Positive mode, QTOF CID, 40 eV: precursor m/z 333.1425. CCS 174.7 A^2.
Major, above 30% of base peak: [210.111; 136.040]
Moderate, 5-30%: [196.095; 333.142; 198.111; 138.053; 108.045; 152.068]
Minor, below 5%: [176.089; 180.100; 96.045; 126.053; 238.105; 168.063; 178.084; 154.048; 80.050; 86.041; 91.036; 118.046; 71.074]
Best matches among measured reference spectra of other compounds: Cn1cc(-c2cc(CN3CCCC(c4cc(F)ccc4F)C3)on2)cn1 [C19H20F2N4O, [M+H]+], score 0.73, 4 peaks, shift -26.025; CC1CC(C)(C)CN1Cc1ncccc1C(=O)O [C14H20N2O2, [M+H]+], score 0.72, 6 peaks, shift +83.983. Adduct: [M+H]+. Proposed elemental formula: C15H19F3N2O3. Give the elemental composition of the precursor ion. C15H20F3N2O3+. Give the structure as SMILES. CC1(C)CN(C(=O)COc2cccnc2)CC(C)(C(F)(F)F)O1.
